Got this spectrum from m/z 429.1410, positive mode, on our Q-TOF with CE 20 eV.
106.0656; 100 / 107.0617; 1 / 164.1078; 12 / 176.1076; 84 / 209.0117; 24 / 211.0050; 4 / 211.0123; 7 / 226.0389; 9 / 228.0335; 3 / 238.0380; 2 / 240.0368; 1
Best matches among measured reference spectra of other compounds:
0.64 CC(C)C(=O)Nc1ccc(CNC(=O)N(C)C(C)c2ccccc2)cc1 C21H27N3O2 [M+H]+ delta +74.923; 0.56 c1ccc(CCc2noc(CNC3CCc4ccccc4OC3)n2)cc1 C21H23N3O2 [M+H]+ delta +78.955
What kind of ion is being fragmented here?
[M+H]+
Molecule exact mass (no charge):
428.1364
MolecularFormula:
C20H21ClN6O3
Top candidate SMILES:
COc1cc(-n2cnnn2)c(Cl)cc1C(=O)NCc1ccc(NC(=O)C(C)C)cc1
